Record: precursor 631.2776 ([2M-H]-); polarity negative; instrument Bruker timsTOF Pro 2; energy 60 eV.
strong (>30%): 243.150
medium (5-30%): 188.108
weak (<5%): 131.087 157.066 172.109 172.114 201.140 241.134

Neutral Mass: 316.1423
Formula: C17H20N2O4
Groups: carboxylic acid; amide; benzene ring; piperazine
Smiles: O=C(O)C(=O)N1CCN(C(=O)Cc2ccc3c(c2)CCC3)CC1
